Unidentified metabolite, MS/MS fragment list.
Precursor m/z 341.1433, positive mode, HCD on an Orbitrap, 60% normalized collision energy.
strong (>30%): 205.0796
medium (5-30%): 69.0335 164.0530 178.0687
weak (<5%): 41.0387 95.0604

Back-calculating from [M+H]+, 341.1433 - 1.0073 yields a neutral mass of 340.1360 Da.
Of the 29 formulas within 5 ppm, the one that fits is C18H20N4OS (+0.7 ppm, RDBE 11).
Product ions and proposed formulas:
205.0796 C11H13N2S+, loss of C7H8N2O
164.0530 C9H10NS+, loss of C9H11N3O
69.0335 C4H5O+, loss of C14H16N4S
41.0387 C3H5+, loss of C15H16N4OS
Formula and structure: C18H20N4OS; Cc1cc(C)c2nc(N(CCn3cccn3)C(=O)C3CC3)sc2c1
